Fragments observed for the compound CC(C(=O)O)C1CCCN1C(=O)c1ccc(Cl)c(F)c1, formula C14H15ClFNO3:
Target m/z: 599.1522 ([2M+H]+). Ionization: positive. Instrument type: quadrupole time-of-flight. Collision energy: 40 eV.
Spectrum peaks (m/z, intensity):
(70.0647, 35) (C4H8N+), (282.0687, 1000) (C14H14ClFNO2+), (285.0685, 53)
